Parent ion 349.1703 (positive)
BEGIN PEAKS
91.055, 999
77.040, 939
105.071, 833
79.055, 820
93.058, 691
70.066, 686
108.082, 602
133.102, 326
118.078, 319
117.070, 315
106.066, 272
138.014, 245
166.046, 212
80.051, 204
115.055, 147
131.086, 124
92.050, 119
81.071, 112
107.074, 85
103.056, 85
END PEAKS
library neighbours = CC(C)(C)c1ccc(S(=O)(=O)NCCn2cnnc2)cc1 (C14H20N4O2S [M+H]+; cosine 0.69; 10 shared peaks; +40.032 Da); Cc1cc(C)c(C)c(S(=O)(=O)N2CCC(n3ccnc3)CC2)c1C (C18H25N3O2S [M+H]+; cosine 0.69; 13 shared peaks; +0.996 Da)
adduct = [M+H]+
formula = C17H24N4O2S
precursor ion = C17H25N4O2S+
diagnostic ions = 77.040 = phenyl
smiles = CC(C)(C)c1ccc(S(=O)(=O)NCc2cn(C3CCC3)nn2)cc1
name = 4-tert-butyl-N-[(1-cyclobutyl-1H-1,2,3-triazol-4-yl)methyl]benzene-1-sulfonamide
instrument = Bruker timsTOF Pro 2
collision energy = 60 eV
ccs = 193.9
